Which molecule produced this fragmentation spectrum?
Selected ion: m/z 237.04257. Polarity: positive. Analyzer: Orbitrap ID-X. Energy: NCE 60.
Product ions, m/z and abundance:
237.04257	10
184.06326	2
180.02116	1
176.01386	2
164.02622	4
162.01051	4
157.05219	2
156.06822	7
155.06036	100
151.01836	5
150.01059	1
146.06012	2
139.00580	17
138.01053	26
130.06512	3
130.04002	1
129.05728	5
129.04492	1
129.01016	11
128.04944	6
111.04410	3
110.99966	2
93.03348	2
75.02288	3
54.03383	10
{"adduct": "[M+H]+", "fragments": "162.01051 C9H5ClN+, 156.06822 C10H8N2+, 155.06036 C10H7N2+, 75.02288 C6H3+", "formula": "C11H9ClN2O2", "rdbe": "8", "groups": "carboxylic acid, benzene ring, pyrazole, aryl chloride", "smiles": "Cc1cn(-c2ccccc2Cl)nc1C(=O)O"}
